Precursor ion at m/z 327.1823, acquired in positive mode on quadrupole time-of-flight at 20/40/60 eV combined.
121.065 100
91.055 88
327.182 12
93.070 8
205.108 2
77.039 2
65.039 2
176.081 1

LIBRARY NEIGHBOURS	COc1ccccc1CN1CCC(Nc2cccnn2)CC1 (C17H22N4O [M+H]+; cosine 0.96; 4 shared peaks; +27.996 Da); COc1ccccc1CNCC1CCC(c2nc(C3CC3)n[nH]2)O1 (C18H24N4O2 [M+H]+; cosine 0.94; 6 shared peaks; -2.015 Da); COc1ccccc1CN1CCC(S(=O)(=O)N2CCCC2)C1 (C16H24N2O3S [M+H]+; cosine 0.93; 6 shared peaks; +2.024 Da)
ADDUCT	[M+H]+
FORMULA	C18H22N4O2
FRAGMENTS	121.065 C8H9O+; 93.070 C7H9+; 91.055 C7H7+
DIAGNOSTIC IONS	91.055 = benzyl/tropylium
SMILES	COc1ccccc1CN(C)C(=O)c1ccc(N2CCCC2)nn1
